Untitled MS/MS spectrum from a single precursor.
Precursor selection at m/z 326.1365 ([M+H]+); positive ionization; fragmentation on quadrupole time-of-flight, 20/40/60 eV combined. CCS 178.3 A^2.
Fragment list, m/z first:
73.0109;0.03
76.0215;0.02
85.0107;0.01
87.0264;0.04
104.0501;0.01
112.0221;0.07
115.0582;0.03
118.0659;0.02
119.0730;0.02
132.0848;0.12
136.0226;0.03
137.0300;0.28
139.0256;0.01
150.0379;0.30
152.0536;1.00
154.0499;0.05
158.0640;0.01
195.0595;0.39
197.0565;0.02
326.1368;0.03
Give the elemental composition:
C15H23N3OS2
Proposed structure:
Cc1cnc(C(NC(=O)N2CCSC(C)C2C)C2CC2)s1
Which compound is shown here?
N-[cyclopropyl(5-methyl-1,3-thiazol-2-yl)methyl]-2,3-dimethylthiomorpholine-4-carboxamide
